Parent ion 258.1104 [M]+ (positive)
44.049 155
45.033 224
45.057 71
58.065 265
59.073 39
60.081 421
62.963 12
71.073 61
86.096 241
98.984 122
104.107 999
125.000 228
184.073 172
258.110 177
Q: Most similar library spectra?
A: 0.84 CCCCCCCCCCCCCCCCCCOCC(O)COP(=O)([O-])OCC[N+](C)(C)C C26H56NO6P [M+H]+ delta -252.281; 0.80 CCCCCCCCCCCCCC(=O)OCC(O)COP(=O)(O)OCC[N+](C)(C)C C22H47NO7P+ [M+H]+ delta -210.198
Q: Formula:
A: C8H21NO6P+
Q: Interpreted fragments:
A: 104.107 C5H14NO+, 60.081 C3H10N+, 58.065 C3H8N+
Q: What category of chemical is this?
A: Glycerophospholipids / Glycerophosphocholines
Q: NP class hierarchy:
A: Fatty acids / Glycerophospholipids
Q: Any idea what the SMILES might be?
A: C[N+](C)(C)CCOP(=O)(O)OCC(O)CO
Q: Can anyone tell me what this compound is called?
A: Choline Alfoscerate
Q: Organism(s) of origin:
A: Homo sapiens, Caenorhabditis elegans
Q: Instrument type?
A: Orbitrap ID-X, MSn scans merged into one pseudo-MS2
Q: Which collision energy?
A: NCE 20/30/40/60 merged
